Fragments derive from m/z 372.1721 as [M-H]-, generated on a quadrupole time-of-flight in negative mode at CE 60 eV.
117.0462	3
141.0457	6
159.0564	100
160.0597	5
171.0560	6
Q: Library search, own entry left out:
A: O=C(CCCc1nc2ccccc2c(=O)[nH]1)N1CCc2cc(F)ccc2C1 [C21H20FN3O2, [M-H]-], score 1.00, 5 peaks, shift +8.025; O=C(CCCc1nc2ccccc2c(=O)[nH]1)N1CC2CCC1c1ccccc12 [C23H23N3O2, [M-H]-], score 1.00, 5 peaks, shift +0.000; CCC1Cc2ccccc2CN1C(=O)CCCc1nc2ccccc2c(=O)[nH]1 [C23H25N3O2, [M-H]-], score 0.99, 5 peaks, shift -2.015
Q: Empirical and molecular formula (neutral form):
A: C23H23N3O2
Q: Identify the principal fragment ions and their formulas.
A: 171.0560 C10H7N2O-, 159.0564 C9H7N2O-, 141.0457 C9H5N2-
Q: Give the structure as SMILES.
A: n1c(CCCC(=O)N2Cc3ccccc3C3(CC3)C2)[nH]c(=O)c2ccccc12
